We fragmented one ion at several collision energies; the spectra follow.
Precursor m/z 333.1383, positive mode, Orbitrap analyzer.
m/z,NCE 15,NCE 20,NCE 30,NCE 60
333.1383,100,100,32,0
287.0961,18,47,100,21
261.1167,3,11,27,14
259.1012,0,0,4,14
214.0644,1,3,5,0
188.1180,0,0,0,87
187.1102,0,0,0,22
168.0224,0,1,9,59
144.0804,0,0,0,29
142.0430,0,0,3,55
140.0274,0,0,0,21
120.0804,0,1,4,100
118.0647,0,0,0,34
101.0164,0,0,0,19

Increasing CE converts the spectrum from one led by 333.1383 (C16H21N4O2S+) to one led by 120.0804 (C8H10N+).
1. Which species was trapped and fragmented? [M+H]+
2. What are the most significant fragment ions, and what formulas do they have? 287.0961 C14H15N4OS+; 261.1167 C13H17N4S+; 259.1012 C13H15N4S+; 168.0224 C6H6N3OS+; 144.0804 C10H10N+; 142.0430 C5H8N3S+; 140.0274 C5H6N3S+; 120.0804 C8H10N+
3. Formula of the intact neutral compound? C16H20N4O2S
4. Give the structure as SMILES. CCOC(=O)c1sc(N2CCN(c3ccccc3)CC2)nc1N
